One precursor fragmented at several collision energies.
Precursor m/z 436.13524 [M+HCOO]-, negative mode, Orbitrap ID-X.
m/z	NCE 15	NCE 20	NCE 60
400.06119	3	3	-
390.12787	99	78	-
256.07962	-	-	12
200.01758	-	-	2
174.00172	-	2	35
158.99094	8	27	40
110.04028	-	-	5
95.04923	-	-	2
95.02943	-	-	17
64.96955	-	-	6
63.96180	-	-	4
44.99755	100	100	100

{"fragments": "390.12787 C19H21FN3O3S-", "formula": "C19H22FN3O3S", "smiles": "O=C(CC1CCCCN1S(=O)(=O)c1ccc(F)cc1)NCc1cccnc1"}
